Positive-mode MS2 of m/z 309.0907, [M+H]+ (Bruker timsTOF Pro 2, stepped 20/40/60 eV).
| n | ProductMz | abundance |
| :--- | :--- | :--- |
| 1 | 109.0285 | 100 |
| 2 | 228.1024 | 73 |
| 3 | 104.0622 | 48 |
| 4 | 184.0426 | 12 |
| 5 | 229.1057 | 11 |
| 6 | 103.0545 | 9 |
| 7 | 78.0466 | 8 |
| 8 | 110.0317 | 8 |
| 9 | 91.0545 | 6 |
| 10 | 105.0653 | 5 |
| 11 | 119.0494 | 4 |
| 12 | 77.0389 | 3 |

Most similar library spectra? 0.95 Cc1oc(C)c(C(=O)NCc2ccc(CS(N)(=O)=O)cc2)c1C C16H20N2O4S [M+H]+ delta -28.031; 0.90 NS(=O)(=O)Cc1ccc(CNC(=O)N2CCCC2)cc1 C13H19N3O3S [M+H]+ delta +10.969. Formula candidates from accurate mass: C14H16N2O4S (+1.1 ppm), C9H11F3N6O3 (-3.4 ppm), C8H17N6O3PS (+4.5 ppm); 64 CHNOPSFCl formulas within 10 ppm. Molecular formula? C14H16N2O4S. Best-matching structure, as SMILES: Cc1occc1C(=O)NCc1ccc(CS(N)(=O)=O)cc1.
